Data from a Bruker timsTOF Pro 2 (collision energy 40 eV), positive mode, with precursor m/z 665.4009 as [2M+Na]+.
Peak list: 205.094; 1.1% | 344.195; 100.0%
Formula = C17H27N3O3
Fragments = 344.195 C17H27N3NaO3+
Groups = amide, urea, furan
Smiles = Cc1cc(C(C)NC(=O)NCC(=O)NC2CCCCC2)c(C)o1
